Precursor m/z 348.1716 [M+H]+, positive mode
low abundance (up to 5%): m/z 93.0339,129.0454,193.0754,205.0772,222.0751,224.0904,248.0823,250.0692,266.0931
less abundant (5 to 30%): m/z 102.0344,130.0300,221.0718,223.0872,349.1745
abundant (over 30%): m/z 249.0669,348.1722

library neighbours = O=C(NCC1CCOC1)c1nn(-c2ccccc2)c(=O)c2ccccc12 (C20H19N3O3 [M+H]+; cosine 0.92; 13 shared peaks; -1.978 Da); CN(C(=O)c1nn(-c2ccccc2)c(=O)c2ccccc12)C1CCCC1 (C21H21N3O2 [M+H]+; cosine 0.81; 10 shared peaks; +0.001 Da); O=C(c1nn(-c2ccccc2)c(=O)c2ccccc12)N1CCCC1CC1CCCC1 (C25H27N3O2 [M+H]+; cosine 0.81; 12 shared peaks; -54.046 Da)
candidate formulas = C18H22FN3O3 (-0.6 ppm), C15H26ClF4NO (+1.2 ppm), C12H23FN7O2P (+2.4 ppm), C21H21N3O2 (+2.7 ppm); 51 CHNOPSFCl formulas within 10 ppm
formula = C21H21N3O2
fragments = 249.0669 C15H9N2O2+, 223.0872 C14H11N2O+, 221.0718 C14H9N2O+, 130.0300 C8H4NO+, 93.0339 C6H5O+
smiles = O=C(NCC1CCCC1)c1nn(-c2ccccc2)c(=O)c2ccccc12
instrument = Bruker timsTOF Pro 2
collision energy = 20/40/60 eV combined
ccs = 188.1
